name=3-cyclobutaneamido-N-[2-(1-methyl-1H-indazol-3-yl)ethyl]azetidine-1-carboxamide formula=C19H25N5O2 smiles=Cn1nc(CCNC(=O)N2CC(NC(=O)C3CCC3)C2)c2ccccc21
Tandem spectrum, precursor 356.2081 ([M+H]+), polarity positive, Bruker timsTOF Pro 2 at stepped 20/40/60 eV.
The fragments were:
high	155.119 159.093 176.119 181.098
mid	119.061 144.069 153.067 202.098 356.208
low	74.061 82.066 117.059 127.088 274.167
Ion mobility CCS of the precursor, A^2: 181.4
